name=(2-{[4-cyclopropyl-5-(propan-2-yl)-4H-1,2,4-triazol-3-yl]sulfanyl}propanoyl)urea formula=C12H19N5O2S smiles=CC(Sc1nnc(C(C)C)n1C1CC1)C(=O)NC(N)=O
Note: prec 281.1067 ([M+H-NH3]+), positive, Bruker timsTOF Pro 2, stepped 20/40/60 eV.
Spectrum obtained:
111.0923/9%
139.0872/9%
140.0285/9%
144.0594/8%
155.0518/9%
168.0597/33%
170.0752/15%
210.1063/30%
238.1013/67%
281.1070/100%
CCS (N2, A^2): 161.7
